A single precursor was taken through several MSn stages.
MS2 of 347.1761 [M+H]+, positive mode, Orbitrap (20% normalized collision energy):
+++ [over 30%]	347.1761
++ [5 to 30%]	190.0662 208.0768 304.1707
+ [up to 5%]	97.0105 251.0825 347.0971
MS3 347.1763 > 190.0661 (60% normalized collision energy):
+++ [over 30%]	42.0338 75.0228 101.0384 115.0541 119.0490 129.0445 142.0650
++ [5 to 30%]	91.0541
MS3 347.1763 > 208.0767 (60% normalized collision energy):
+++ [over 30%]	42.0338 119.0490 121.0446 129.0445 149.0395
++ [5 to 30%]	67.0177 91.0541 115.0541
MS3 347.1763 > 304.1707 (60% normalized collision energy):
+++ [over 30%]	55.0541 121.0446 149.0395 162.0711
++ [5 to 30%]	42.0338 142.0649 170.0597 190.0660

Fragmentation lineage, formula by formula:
C19H24FN2O3+ -(C8H15NO2)-> C11H9FNO+
C19H24FN2O3+ -(C8H13NO)-> C11H11FNO2+
C19H24FN2O3+ -(CHNO)-> C18H23FNO2+
Q: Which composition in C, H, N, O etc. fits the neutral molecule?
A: C19H23FN2O3
Q: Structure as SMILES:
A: CC1=C(C(=O)OCC2CCCCC2)C(c2ccccc2F)NC(=O)N1
